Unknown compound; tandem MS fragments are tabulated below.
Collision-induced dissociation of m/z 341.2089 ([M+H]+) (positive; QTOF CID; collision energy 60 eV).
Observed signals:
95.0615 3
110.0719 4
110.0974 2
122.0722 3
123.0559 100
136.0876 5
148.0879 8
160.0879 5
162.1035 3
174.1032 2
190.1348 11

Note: [M+H]+ assumed; M = 341.2089 - 1.0073 = 340.2016 Da.
35 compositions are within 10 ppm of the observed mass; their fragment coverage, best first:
C18H24N6O +1.4 ppm, 100%
C15H25FN6O2 -2.0 ppm, 100%
C16H29N4O2P -3.5 ppm, 100%
C17H28N2O5 +5.3 ppm, 100%
Peak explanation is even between C18H24N6O and C17H28N2O5. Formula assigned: C18H24N6O (+1.4 ppm, RDBE 10).
Fragment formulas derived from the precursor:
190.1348 C11H16N3+, loss of C7H9N3O
162.1035 C9H12N3+, loss of C9H13N3O
160.0879 C9H10N3+, loss of C9H15N3O
148.0879 C8H10N3+, loss of C10H15N3O
136.0876 C7H10N3+, loss of C11H15N3O
123.0559 C6H7N2O+, loss of C12H18N4
110.0719 C5H8N3+, loss of C13H17N3O
Structure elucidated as Cc1[nH]nc(C(=O)N2CC(c3nc(C4CC4)n[nH]3)C(C3CC3)C2)c1C; its formula is C18H24N6O.
